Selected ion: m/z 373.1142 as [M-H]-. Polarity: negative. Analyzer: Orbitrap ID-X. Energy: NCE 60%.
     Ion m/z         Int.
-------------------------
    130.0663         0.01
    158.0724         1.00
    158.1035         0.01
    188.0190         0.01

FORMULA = C18H19FN4O2S
SMILES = Cc1cc(F)ccc1S(=O)(=O)NCCn1nc(-c2cccnc2)cc1C
